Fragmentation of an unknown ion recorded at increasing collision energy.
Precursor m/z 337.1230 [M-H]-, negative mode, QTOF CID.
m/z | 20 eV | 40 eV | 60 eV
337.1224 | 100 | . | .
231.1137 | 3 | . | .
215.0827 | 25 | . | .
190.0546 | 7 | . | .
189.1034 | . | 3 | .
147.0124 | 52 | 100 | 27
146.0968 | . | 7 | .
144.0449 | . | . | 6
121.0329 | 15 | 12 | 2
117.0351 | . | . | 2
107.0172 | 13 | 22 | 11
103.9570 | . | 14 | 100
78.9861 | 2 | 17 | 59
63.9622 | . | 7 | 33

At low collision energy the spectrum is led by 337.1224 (C16H21N2O4S-); at high energy, 103.9570 (C2O3S-) takes over.
Assigned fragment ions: 215.0827 C12H11N2O2-; 147.0124 C5H7O3S-; 121.0329 C4H9O2S-; 107.0172 C3H7O2S-; 103.9570 C2O3S-; 78.9861 CH3O2S-; 63.9622 O2S-
What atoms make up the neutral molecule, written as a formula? C16H22N2O4S
Which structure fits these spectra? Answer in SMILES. CC(C)S(=O)(=O)CC(=O)N1CCNC(=O)CC1c1ccccc1
Name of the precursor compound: 7-phenyl-1-[2-(propane-2-sulfonyl)acetyl]-1,4-diazepan-5-one
